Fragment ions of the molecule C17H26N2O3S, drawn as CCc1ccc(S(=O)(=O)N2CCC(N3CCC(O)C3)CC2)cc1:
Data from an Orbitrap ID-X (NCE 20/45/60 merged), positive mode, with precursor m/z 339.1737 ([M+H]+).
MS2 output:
BEGIN PEAKS
79.0539		8;
105.0696		9;
123.0801		17;
133.0757		44;
169.0317		56;
198.0583		23;
252.1053		7;
339.1735		100
END PEAKS
